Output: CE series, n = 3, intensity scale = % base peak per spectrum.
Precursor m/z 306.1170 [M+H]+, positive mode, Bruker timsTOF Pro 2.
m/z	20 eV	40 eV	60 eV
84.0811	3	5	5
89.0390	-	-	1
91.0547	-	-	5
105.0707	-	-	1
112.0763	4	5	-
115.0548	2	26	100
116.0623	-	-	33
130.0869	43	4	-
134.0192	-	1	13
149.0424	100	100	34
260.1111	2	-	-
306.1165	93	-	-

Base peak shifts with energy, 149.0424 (C9H9S+) first, then 115.0548 (C9H7+) at the top of the ramp.
Question: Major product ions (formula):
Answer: 149.0424 C9H9S+, 134.0192 C8H6S+, 130.0869 C6H12NO2+, 116.0623 C9H8+, 115.0548 C9H7+
Question: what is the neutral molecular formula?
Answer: C16H19NO3S
Question: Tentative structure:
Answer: CC1(C(=O)O)CCN(C(=O)C2SCCc3ccccc32)C1
